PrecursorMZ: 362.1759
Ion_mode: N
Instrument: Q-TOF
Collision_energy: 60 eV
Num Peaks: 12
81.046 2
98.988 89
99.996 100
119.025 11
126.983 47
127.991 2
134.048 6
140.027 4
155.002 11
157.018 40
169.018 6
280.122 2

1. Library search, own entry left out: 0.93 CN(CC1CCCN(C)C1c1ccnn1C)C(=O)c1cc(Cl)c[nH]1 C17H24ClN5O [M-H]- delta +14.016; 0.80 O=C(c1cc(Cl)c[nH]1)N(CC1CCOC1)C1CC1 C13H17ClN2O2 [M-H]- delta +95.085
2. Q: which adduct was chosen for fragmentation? [M-H]-
3. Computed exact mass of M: 363.1826
4. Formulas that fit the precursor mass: C23H25NO3 (-0.7 ppm), C15H29N3O5S (+1.1 ppm), C18H26ClN5O (+1.6 ppm), C17H31Cl2N3O (-3.4 ppm), C10H27ClFN7O4 (+9.5 ppm); 49 CHNOPSFCl formulas within 10 ppm
5. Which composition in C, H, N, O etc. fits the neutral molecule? C18H26ClN5O
6. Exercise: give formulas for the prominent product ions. 157.018 C6H6ClN2O-, 155.002 C6H4ClN2O-, 119.025 C6H3N2O-, 99.996 C4H3ClN-, 98.988 C4H2ClN-
7. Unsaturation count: 8
8. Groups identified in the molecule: amide, tertiary amine, piperidine, pyrazole, aryl chloride
9. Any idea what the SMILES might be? CCN1CCCC(CN(C)C(=O)c2cc(Cl)c[nH]2)C1c1cnn(C)c1
